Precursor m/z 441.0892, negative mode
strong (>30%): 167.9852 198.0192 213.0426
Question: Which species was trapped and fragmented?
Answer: [M+HCOO]-
Question: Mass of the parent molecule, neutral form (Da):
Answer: 396.0911
Question: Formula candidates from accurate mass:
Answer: C18H21ClN2O4S (-0.1 ppm), C13H22Cl2N6O2S (+2.0 ppm), C23H18ClFO3 (-4.7 ppm); 107 CHNOPSFCl formulas within 5 ppm
Question: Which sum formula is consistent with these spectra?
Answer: C18H21ClN2O4S
Question: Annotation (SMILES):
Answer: COc1ccc(NC(=O)CN(CCc2ccccc2)S(C)(=O)=O)cc1Cl
Question: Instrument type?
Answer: Orbitrap ID-X
Question: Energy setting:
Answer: NCE 60%
